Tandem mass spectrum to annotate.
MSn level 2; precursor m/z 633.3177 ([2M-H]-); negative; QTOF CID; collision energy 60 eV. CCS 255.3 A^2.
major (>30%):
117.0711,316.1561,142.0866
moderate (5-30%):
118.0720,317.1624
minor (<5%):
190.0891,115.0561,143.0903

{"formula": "C18H23NO4", "smiles": "CC1CC(C(=O)N2CC(C(=O)O)C(c3ccccc3)C2)CCO1"}
